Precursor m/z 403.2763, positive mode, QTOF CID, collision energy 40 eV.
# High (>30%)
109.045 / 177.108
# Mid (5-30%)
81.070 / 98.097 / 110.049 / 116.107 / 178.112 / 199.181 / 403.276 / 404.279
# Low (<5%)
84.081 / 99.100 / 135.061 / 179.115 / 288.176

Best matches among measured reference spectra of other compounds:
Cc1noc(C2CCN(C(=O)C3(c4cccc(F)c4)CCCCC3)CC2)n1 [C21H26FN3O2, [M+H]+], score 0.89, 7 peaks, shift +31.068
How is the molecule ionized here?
[M+H]+
Neutral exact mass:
402.2683
Formula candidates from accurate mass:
C19H38F4N2S (-0.4 ppm), C24H35FN2O2 (+1.9 ppm), C14H33F3N8O2 (+2.9 ppm), C13H35FN8O5 (-6.0 ppm); 33 CHNOPSFCl formulas within 10 ppm
Composition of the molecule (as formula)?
C24H35FN2O2
Substructure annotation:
amide, tertiary amine, benzene ring, piperidine, pyrrolidine, aryl fluoride
Report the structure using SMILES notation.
O=C(N1CCC(OCCN2CCCC2)CC1)C1(c2ccc(F)cc2)CCCCC1
